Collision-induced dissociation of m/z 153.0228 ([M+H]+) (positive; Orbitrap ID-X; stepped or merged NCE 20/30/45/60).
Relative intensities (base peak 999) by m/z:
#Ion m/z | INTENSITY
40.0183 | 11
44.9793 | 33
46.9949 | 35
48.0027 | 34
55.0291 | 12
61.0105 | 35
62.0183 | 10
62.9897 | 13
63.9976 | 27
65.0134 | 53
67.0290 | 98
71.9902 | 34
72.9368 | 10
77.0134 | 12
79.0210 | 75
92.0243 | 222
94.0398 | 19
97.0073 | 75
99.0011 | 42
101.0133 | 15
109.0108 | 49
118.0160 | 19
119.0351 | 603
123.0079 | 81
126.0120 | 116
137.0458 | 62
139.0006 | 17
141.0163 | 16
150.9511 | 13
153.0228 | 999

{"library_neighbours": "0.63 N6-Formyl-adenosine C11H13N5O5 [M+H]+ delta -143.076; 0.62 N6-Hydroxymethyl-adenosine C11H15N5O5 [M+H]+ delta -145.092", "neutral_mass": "152.0157", "candidate_formulas": "C5H4N4S (-0.9 ppm), C4H6ClFN2O (+1.7 ppm), C6H10Cl2 (-2.8 ppm); 4 CHNOPSFCl formulas within 5 ppm", "formula": "C5H4N4S", "neutral_losses": "H2S (hydrogen sulfide) to 119.0351", "groups": "thiol; imidazole; pyrimidine", "name": "mercaptopurine", "smiles": "Sc1ncnc2nc[nH]c12"}
